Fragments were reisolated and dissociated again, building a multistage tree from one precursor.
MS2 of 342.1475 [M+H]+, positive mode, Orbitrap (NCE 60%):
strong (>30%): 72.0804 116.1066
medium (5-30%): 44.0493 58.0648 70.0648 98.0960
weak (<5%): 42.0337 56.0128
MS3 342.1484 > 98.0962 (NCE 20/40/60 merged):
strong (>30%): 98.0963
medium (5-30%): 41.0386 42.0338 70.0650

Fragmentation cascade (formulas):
C15H24N3O4S+ -(C9H12N2O4S)-> C6H12N+
FORMULA	C15H23N3O4S
SMILES	CC1CN(C(=O)NCc2cccc(NS(C)(=O)=O)c2)CCCO1
